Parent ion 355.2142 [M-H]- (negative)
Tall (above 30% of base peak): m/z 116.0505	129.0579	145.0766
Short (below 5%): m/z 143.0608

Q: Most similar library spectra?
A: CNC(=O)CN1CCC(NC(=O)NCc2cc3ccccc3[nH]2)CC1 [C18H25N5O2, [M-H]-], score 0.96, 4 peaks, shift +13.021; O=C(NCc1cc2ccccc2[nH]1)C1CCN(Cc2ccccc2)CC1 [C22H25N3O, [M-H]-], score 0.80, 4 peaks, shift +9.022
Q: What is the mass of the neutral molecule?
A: 356.2212
Q: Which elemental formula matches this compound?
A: C20H28N4O2
Q: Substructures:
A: alcohol, tertiary amine, urea, benzene ring, indole, piperidine
Q: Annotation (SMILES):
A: O=C(NCc1cc2ccccc2[nH]1)NC1CCN(C2CCCC2O)CC1
Q: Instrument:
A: Bruker timsTOF Pro 2
Q: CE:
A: 60 eV
Q: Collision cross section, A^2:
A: 183.3
